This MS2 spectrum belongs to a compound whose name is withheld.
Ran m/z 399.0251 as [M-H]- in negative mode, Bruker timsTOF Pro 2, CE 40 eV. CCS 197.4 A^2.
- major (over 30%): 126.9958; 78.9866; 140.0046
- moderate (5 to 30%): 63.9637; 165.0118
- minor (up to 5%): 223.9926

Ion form [M-H]-; neutral M computed as 399.0251 + 1.0073 = 400.0324.
formula_candidates=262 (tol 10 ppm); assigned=C16H17ClN2O4S2; error=+1.4 ppm; rdbe=9
Breaking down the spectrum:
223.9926 C10H7ClNOS-, loss of C6H9NO3S
140.0046 C5H4N2OS-, loss of C11H12ClO3S
126.9958 C6H4ClO-, loss of C10H12N2O3S2
78.9866 CH3O2S-, loss of C15H13ClN2O2S
63.9637 O2S-, loss of C16H16ClN2O2S
Spectrum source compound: CC1(NC(=O)c2csc(COc3ccc(Cl)cc3)n2)CCS(=O)(=O)C1, C16H17ClN2O4S2.
Stereochemistry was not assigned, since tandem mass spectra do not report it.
